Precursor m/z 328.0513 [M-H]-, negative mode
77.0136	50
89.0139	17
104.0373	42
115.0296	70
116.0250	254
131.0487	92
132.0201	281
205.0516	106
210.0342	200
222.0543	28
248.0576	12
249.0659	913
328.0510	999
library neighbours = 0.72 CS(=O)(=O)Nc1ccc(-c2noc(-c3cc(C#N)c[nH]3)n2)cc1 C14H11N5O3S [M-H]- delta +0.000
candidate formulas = C14H11N5O3S (+1.0 ppm), C7H15ClF3N3O6 (-4.8 ppm), C16H9F2N3O3 (-8.0 ppm), C8H15F4NO6S (+9.0 ppm), C11H12ClF4N3O2 (+9.6 ppm); 81 CHNOPSFCl formulas within 10 ppm
formula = C14H11N5O3S
rdbe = 12
smiles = CS(=O)(=O)Nc1cccc(-c2noc(-c3cc(C#N)c[nH]3)n2)c1
instrument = Bruker timsTOF Pro 2
collision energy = 20/40/60 eV combined
ccs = 190.3
